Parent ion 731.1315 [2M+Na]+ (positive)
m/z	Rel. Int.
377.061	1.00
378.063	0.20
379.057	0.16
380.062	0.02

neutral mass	354.0708
formula	C15H18N2O4S2
instrument	Bruker timsTOF Pro 2
collision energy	stepped 20/40/60 eV
ccs	245.7
